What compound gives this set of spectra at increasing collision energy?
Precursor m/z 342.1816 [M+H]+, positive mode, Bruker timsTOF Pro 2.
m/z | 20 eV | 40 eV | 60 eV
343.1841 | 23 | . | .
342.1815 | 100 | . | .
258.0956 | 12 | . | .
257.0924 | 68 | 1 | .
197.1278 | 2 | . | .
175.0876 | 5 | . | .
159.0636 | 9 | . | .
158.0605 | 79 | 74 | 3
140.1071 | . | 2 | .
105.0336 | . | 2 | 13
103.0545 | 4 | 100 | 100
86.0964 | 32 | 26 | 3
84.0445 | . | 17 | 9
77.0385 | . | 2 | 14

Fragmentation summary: 257.0924 C14H13N2O3+, 158.0605 C10H8NO+, 105.0336 C7H5O+, 86.0964 C5H12N+, 84.0445 C4H6NO+, 77.0385 C6H5+. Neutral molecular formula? C19H23N3O3. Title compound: 1-(2-methylpropyl)-5-oxo-N-[(5-phenyl-1,3-oxazol-2-yl)methyl]pyrrolidine-3-carboxamide. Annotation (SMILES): CC(C)CN1CC(C(=O)NCc2ncc(-c3ccccc3)o2)CC1=O.
